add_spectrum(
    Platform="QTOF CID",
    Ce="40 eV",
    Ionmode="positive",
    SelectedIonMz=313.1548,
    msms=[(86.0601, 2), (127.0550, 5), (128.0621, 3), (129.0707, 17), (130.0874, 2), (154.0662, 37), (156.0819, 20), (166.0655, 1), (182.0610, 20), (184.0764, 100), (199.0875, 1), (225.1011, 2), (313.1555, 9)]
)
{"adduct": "[M+H]+", "fragments": "184.0764 C12H10NO+; 156.0819 C11H10N+; 154.0662 C11H8N+", "formula": "C18H20N2O3", "smiles": "CC1COC(CO)CN1C(=O)c1cncc(-c2ccccc2)c1"}
